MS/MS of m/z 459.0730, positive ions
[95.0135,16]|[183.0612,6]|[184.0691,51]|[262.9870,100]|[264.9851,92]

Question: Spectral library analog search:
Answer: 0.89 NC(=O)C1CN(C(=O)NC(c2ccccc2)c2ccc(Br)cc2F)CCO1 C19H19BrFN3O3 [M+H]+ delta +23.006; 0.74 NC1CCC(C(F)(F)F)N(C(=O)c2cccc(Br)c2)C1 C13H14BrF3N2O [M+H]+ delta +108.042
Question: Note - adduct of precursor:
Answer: [M+H]+
Question: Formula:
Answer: C22H20BrFN2O3
Question: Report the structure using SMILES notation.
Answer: O=C(CCCNC(=O)c1ccco1)NC(c1ccccc1)c1ccc(Br)cc1F
Question: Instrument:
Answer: Bruker timsTOF Pro 2
Question: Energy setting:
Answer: 40 eV
Question: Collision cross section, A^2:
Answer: 206.4
